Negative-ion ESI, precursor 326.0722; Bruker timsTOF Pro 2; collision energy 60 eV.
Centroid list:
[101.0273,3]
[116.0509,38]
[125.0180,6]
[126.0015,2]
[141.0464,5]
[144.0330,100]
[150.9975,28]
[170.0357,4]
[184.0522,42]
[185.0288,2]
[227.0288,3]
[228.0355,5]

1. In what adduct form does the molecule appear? [M-H]-
2. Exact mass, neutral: 327.0790
3. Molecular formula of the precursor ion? C15H12N5O2S-
4. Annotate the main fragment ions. 227.0288 C12H7N2OS-, 170.0357 C9H4N3O-, 150.9975 C6H3N2OS-, 125.0180 C5H5N2S-
5. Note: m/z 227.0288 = C12H7N2OS-
6. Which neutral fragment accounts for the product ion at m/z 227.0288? C3H5N3O
7. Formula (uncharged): C15H13N5O2S
8. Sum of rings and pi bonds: 12
9. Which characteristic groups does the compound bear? amide, benzene ring, thiazole
10. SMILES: O=C(Nc1nc2c(s1)COCC2)c1ccc(-n2ccnn2)cc1
